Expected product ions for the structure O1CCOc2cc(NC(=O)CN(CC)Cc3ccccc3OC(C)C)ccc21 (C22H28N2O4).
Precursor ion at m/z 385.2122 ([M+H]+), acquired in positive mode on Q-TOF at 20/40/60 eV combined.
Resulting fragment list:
≤ 5 % at m/z 91.054	164.071	300.160.
5–30 % at m/z 77.039	79.054.
> 30 % at m/z 107.050	149.097	385.213.
